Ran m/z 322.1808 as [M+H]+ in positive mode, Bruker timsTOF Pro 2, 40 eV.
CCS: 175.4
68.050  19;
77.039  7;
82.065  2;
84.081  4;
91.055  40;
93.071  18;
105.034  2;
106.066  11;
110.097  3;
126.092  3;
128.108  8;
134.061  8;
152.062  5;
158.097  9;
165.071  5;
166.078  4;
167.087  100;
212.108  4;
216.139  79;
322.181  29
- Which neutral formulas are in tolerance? C14H23N7S (-0.1 ppm), C18H24FNO3 (-1.6 ppm), C21H23NO2 (+2.0 ppm); 24 CHNOPSFCl formulas within 10 ppm
- Based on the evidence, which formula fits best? C21H23NO2
- Which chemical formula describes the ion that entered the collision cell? C21H24NO2+
- Fragmentation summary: 216.139 C14H18NO+; 167.087 C13H11+; 93.071 C7H9+; 91.055 C7H7+; 68.050 C4H6N+
- Index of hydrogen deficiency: 11
- What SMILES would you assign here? O=C(C(c1ccccc1)c1ccccc1)N1C2CCC1CC(O)C2
- Identify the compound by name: 1-{3-hydroxy-8-azabicyclo[3.2.1]octan-8-yl}-2,2-diphenylethan-1-one
